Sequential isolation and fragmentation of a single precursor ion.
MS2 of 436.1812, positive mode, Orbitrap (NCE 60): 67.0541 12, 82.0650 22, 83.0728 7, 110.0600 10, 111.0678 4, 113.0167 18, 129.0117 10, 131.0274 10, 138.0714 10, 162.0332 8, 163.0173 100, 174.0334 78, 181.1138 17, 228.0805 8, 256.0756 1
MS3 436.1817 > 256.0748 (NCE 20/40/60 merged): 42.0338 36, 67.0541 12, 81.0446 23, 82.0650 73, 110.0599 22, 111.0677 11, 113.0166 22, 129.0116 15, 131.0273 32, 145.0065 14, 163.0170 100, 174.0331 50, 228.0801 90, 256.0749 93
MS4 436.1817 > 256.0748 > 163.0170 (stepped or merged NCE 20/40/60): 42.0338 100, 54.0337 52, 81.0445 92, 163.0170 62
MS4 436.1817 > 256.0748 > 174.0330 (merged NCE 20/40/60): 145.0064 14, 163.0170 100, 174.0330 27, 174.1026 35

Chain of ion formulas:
C20H27FN5O3S+ -(C10H13FN2)-> C10H14N3O3S+ -(C5H6O)-> C5H8N3O2S+
1. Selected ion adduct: [M+H]+
2. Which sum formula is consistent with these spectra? C20H26FN5O3S
3. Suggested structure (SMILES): Cn1cnc(S(=O)(=O)N2CCC(C(=O)N3CCN(c4ccc(F)cc4)CC3)CC2)c1
4. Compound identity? 1-(4-FLUOROPHENYL)-4-{1-[(1-METHYL-1H-IMIDAZOL-4-YL)SULFONYL]PIPERIDINE-4-CARBONYL}PIPERAZINE
